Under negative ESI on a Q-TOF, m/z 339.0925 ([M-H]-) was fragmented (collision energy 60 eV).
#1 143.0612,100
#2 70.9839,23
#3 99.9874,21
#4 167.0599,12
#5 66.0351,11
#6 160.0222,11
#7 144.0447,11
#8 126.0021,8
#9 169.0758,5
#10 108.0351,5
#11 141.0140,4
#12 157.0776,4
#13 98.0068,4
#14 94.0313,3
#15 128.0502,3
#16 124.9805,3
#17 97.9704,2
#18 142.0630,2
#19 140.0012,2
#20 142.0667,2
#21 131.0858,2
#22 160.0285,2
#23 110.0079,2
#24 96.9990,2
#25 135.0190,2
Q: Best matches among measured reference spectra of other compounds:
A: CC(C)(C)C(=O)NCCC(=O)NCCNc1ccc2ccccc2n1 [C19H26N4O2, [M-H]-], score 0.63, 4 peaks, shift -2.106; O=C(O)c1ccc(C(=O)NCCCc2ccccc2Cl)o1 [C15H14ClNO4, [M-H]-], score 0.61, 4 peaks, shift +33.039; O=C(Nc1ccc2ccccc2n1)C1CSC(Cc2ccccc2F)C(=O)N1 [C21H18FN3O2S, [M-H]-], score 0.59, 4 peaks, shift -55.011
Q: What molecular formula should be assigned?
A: C17H16N4O2S
Q: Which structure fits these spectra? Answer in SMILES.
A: O=C(c1csc(=O)[nH]1)N1CCN(c2ccc3ccccc3n2)CC1
